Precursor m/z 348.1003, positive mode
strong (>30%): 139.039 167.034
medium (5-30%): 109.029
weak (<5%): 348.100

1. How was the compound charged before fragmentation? [M+H]+
2. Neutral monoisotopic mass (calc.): 347.0924
3. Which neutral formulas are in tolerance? C13H15F2N3O6 (+0.4 ppm), C18H18ClNO4 (+1.7 ppm), C17H13N7S (-6.6 ppm); 88 CHNOPSFCl formulas within 10 ppm
4. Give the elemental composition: C18H18ClNO4
5. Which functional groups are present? amide, benzene ring, aryl chloride
6. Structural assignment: Cc1occc(=O)c1OCC(=O)N1CCCc2ccc(Cl)c(C)c21
7. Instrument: Bruker timsTOF Pro 2
8. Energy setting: 20/40/60 eV combined
9. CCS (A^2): 177.6
